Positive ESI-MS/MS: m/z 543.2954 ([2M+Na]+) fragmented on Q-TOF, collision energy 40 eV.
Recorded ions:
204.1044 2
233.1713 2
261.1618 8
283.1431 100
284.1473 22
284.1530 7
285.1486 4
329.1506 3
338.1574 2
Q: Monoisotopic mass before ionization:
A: 260.1525
Q: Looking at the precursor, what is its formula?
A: C30H40N4NaO4+
Q: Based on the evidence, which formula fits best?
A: C15H20N2O2
Q: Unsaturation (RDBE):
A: 7
Q: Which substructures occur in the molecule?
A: amide, secondary amine, benzene ring, piperazine
Q: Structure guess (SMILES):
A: CC1CN(C(=O)C2Cc3ccccc3O2)CC(C)N1
